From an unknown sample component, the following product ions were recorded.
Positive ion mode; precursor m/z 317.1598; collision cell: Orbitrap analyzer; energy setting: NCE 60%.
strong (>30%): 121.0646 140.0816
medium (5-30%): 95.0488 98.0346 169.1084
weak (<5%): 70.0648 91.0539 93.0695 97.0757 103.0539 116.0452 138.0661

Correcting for [M+H]+, the parent compound comes out at 317.1598 - 1.0073 = 316.1525 Da.
19 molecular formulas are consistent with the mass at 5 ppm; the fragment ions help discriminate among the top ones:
C10H21N8O2P 0.0 ppm, 100%
C11H21ClN8O -0.5 ppm, 99%
C9H17FN10O2 +1.7 ppm, 100%
C16H20N4O3 -3.2 ppm, 100%
Parsimony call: C16H20N4O3 (-3.2 ppm, RDBE 9) beats C10H21N8O2P, which covers the fragments equally but needs more heteroatom kinds.
Key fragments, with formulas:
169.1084 C7H13N4O+, loss of C9H8O2
140.0816 C6H10N3O+, loss of C10H11NO2
121.0646 C8H9O+, loss of C8H12N4O2
103.0539 C8H7+, loss of C8H14N4O3
98.0346 C3H4N3O+, loss of C13H17NO2
95.0488 C6H7O+, loss of C10H14N4O2
91.0539 C7H7+, loss of C9H14N4O3; benzyl/tropylium
Give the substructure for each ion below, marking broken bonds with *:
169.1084 *N1CCCC(c2n[nH]c(=O)[nH]2)C1
121.0646 *Cc1ccc(C)c(O)c1
103.0539 *Cc1ccc(C)c(*)c1
98.0346 *C(*)c1n[nH]c(=O)[nH]1
In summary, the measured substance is Cc1ccc(CC(=O)N2CCCC(c3n[nH]c(=O)[nH]3)C2)cc1O, of composition C16H20N4O3.
Similar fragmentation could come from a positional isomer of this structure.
